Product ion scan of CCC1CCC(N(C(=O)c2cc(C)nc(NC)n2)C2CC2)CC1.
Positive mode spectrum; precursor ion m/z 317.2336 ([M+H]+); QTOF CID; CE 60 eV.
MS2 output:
81.0451: 0.46, 95.0608: 0.77, 122.0722: 0.59, 124.0876: 0.33, 133.0763: 0.26, 146.0722: 0.31, 147.0800: 1.00, 162.1030: 0.25
